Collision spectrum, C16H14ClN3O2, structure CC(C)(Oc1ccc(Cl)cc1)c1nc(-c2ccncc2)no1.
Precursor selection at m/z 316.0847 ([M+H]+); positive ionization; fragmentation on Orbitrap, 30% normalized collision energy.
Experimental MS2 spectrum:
105.044=24;174.066=4 (C9H8N3O+);188.082=4 (C10H10N3O+);189.089=100 (C10H11N3O+)
